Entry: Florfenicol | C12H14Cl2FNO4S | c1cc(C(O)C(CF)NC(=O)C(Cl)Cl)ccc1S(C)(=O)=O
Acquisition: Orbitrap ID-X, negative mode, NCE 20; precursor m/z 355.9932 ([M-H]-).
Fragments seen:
119.0499|32,151.9671|22,183.0115|60,184.0193|3,185.0273|100,218.9881|22,227.0376|7,252.0326|3,264.0327|4,272.0385|3,335.9857|26,355.9918|3
